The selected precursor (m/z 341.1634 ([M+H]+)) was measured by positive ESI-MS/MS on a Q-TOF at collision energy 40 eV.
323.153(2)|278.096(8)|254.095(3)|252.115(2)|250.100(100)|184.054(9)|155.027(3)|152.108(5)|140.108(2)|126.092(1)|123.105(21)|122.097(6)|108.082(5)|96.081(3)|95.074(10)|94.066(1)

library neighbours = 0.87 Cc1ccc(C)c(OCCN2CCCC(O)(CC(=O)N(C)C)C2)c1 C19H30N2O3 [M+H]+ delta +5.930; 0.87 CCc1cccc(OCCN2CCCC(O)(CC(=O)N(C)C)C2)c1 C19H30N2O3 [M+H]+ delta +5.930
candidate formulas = C17H25ClN2O3 (+2.2 ppm), C15H22ClFN6 (-5.1 ppm), C10H19F3N8O2 (-6.4 ppm); 49 CHNOPSFCl formulas within 10 ppm
formula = C17H25ClN2O3
name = 2-{1-[2-(4-chlorophenoxy)ethyl]-3-hydroxypiperidin-3-yl}-N,N-dimethylacetamide
smiles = C1CCC(O)(CC(=O)N(C)C)CN1CCOc1ccc(Cl)cc1
